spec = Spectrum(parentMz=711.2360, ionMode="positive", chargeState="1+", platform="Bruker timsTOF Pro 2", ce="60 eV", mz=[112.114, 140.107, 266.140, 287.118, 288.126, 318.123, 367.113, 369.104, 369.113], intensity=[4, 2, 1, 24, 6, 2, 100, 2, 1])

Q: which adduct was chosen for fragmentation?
[2M+Na]+
Formula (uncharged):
C15H24N2O3S2
Which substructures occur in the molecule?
amide, sulfone, thiazole, long alkyl chain
Structure, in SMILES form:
Cc1nc(CS(C)(=O)=O)sc1CC(=O)N1CCCCCCC1
